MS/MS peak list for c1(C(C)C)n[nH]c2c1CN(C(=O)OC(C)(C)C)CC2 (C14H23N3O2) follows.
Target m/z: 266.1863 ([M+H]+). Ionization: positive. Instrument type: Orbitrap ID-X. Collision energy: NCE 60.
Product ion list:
Abundant [30-100%]: 95.0600 [C5H7N2+] 137.1070 [C8H13N2+] 166.1336 [C9H16N3+]
Less abundant [5-30%]: 110.0835 [C6H10N2+] 124.0866 [C6H10N3+]
Low abundance [0-5%]: 42.0337 [C2H4N+] 68.0491 [C4H6N+] 125.1070 [C7H13N2+] 210.1237 [C10H16N3O2+]
